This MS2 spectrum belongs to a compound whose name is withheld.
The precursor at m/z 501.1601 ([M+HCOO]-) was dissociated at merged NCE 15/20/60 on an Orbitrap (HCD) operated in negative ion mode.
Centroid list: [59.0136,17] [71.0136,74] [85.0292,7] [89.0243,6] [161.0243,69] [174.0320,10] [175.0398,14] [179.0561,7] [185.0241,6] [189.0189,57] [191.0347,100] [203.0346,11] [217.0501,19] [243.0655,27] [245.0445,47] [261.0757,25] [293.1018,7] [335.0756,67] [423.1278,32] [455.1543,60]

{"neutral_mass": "456.1632", "precursor_ion": "C22H29O13-", "fragments": "455.1543 C21H27O11-, 423.1278 C20H23O10-, 335.0756 C16H15O8-, 261.0757 C14H13O5-, 245.0445 C13H9O5-, 243.0655 C14H11O4-, 161.0243 C9H5O3-, 71.0136 C3H3O2-", "diagnostic_ions": "59.0136 = acetate or sugar cross-ring ion", "formula": "C21H28O11", "rdbe": "8", "smiles": "c1(=O)ccc2cc(C(OC3OC(CO)C(O)C(O)C3O)C(O)C(C)(C)O)c(OC)cc2o1"}
